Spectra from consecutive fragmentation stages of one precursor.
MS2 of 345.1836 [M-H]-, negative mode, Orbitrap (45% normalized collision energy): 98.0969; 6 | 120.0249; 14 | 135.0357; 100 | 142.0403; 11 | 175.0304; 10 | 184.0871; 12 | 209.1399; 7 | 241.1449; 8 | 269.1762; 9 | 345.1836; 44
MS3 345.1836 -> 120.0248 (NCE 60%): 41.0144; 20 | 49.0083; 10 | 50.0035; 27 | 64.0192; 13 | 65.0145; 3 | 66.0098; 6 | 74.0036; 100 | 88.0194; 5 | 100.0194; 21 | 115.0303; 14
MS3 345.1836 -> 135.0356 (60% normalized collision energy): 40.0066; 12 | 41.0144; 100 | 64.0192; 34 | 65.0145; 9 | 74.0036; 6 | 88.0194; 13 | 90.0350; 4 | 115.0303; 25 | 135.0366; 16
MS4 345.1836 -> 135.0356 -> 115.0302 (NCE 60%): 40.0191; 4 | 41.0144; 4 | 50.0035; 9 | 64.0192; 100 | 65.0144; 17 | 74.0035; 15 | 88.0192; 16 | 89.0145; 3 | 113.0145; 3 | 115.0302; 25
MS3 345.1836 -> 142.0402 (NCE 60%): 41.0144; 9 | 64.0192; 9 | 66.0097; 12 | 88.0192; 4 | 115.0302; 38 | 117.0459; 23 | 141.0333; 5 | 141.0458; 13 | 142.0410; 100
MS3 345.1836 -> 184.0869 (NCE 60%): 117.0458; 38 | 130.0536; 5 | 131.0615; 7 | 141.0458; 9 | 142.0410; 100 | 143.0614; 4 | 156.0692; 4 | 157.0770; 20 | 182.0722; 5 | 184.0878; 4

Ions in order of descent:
C17H22FN6O- -(C9H18FN3O)-> C8H4N3-
FORMULA	C17H23FN6O
SMILES	CC(C)CN1CCN(C(=O)c2n[nH]nc2Nc2ccccc2F)CC1
